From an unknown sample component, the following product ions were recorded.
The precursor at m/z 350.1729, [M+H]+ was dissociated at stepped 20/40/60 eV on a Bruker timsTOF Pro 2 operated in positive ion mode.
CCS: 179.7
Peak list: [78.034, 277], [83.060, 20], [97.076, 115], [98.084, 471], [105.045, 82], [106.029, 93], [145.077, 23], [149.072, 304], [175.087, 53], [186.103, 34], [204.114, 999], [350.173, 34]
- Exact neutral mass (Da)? 349.1651
- The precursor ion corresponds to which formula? C18H20N7O+
- Which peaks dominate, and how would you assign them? 204.114 C11H14N3O+, 149.072 C8H9N2O+, 98.084 C5H10N2+, 97.076 C5H9N2+, 78.034 C5H4N+
- Calculated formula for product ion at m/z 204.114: C11H14N3O+
- m/z 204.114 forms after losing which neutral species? C7H6N4
- Which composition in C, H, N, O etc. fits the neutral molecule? C18H19N7O
- Rings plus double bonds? 13
- Please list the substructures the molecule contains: amide; tertiary amine; benzene ring; pyridine; piperazine
- Give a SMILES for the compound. O=C(c1ccccn1)N1CCN(Cc2nnnn2-c2ccccc2)CC1
